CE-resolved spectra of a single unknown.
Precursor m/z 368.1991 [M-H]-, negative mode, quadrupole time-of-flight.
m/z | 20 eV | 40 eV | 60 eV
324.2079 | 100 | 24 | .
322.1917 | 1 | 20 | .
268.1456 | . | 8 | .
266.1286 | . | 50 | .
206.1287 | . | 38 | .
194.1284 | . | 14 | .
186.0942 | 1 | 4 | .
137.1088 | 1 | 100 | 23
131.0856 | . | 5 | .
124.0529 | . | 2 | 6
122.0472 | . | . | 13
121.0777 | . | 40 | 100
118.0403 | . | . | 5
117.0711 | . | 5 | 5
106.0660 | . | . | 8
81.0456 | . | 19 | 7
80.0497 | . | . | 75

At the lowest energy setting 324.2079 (C20H26N3O-) is the base peak; at the highest, 121.0777 (C7H9N2-) is.
Question: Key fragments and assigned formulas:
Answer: 324.2079 C20H26N3O-; 322.1917 C20H24N3O-; 266.1286 C16H16N3O-; 206.1287 C11H16N3O-; 194.1284 C10H16N3O-; 137.1088 C8H13N2-; 122.0472 C6H6N2O-; 121.0777 C7H9N2-
Question: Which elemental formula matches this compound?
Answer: C21H27N3O3
Question: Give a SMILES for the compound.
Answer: Cc1cc(C(=O)N2CCC(C(=O)O)(c3ccccc3)CC2)nn1C(C)(C)C
Question: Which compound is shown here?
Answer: 1-(1-tert-butyl-5-methyl-1H-pyrazole-3-carbonyl)-4-phenylpiperidine-4-carboxylic acid
